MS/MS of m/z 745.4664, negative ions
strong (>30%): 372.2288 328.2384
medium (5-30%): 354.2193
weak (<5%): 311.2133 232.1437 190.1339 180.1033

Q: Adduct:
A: [2M-H]-
Q: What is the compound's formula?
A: C21H31N3O3
Q: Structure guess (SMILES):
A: CC(C)(C)c1ncc2c(n1)CCN(C(=O)CC1(CC(=O)O)CCCCC1)C2
Q: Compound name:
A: 2-[1-(2-{2-tert-butyl-5H,6H,7H,8H-pyrido[4,3-d]pyrimidin-6-yl}-2-oxoethyl)cyclohexyl]acetic acid
Q: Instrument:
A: Bruker timsTOF Pro 2
Q: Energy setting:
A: 60 eV
Q: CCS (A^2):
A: 273.7
